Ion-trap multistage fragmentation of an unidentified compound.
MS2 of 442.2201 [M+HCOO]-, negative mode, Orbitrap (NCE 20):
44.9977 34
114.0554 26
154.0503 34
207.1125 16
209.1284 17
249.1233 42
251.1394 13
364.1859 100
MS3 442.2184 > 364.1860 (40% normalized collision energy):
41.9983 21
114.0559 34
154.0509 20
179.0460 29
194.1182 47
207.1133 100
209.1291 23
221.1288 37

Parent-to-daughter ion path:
C20H32N3O8- -(C2H6O3)-> C18H26N3O5-
Proposed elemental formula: C19H31N3O6
Chemical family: Organic acids and derivatives > Carboxylic acids and derivatives > Amino acids, peptides, and analogues
Which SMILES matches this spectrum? CCCNC(=O)C1OC1C(=O)NC(C(=O)N1CCCC1C(=O)OC)C(C)CC
